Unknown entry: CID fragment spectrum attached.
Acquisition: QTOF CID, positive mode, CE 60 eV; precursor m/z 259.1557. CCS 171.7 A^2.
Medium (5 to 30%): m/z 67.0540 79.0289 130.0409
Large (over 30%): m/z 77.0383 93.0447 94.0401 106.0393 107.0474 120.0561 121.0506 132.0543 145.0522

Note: [M+H]+ assumed; M = 259.1557 - 1.0073 = 258.1484 Da.
The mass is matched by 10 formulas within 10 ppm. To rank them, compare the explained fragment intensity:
C14H18N4O +1.4 ppm, 85%
C7H15FN10 +7.4 ppm, 74%
C11H19FN4O2 -3.0 ppm, 52%
Fragment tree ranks C14H18N4O first (+1.4 ppm, RDBE 8).
Explaining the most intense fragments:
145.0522 C7H5N4+, loss of C7H14O
120.0561 C6H6N3+, loss of C8H13NO
106.0393 C5H4N3+, loss of C9H15NO
94.0401 C4H4N3+, loss of C10H15NO
77.0383 C6H5+, loss of C8H14N4O
Cleaved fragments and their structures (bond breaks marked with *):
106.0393 *c1cnc(C#N)cn1
94.0401 *Nc1cnc(*)cn1
Solution: 5-({6-oxaspiro[4.5]decan-9-yl}amino)pyrazine-2-carbonitrile (C14H18N4O), SMILES N#Cc1cnc(NC2CCOC3(CCCC3)C2)cn1.
